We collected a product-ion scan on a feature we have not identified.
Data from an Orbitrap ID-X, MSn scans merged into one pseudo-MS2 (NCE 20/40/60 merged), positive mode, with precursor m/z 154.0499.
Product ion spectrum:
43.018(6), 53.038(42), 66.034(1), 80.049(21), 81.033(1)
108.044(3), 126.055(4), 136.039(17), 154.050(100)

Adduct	[M+H]+
Formula	C7H7NO3
Name	2-Hydroxy-6-methylnicotinic acid
Smiles	[nH]1c(C)ccc(C(=O)O)c1=O
